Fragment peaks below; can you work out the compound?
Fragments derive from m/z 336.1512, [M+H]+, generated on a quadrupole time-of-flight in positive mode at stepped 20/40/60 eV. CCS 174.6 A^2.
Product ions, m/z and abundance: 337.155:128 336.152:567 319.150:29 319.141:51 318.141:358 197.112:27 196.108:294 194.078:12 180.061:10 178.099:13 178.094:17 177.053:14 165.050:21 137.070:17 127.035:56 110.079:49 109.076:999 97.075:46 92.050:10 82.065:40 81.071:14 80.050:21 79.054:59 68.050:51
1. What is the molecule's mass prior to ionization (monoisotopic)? 335.1445
2. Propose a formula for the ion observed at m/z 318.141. C17H18F2N3O+
3. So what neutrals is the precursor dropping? H2O (water) to 318.141
4. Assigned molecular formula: C17H19F2N3O2
5. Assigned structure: c1(F)cc(C2CC(O)CN2C(=O)Cn2nc(C)cc2C)ccc1F
